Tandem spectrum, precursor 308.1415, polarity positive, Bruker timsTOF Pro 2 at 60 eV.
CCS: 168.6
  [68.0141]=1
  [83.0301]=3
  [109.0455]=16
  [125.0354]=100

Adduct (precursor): [M+H]+. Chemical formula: C15H18FN3O3. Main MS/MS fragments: 109.0455 C7H6F+. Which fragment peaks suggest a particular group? 109.0455 = fluorobenzyl. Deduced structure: c1ccc(CC(C)(CO)NC(=O)c2cc(O)n(C)n2)c(F)c1.
